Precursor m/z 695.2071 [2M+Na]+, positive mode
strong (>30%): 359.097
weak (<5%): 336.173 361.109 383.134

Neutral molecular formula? C17H15F3N2O2. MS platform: Bruker timsTOF Pro 2. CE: 20 eV. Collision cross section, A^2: 260.4.
